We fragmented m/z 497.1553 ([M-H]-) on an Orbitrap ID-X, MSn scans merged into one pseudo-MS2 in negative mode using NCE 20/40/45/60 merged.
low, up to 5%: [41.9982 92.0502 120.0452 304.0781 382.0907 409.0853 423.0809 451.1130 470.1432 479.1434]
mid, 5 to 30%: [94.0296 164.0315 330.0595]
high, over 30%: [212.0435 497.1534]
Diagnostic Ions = 41.9982 = cyanate
Formula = C24H21F3N6O3
Rdbe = 16
Groups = amide, pyridine, pyrazole, trifluoromethyl
Smiles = CCOCCn1cc(C(=O)Nc2ccc(-n3nc(-c4cccnc4)cc3C(F)(F)F)cn2)ccc1=O
